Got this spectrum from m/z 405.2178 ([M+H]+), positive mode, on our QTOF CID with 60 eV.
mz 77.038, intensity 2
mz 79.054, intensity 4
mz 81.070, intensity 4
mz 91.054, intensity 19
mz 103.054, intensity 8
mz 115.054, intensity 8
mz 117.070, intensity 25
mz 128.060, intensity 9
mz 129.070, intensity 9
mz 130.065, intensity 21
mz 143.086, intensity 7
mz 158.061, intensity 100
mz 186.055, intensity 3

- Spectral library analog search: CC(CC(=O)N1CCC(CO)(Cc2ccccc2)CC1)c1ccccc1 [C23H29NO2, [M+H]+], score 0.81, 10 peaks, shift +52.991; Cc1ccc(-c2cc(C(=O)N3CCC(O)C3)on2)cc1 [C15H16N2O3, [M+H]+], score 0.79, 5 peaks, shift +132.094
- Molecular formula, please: C25H28N2O3
- Fragment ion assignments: 158.061 C10H8NO+; 130.065 C9H8N+; 117.070 C9H9+
- Marker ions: 91.054 = benzyl/tropylium, 77.038 = phenyl
- Structure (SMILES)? O=C(Cc1cc2ccccc2[nH]c1=O)NC(c1ccccc1)C1(CO)CCCCC1
